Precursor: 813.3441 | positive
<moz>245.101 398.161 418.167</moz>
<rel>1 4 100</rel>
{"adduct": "[2M+Na]+", "neutral_mass": "395.1769", "formula": "C18H23F2N5O3", "rdbe": "9", "instrument": "Bruker timsTOF Pro 2", "collision_energy": "stepped 20/40/60 eV", "ccs": "273.9"}
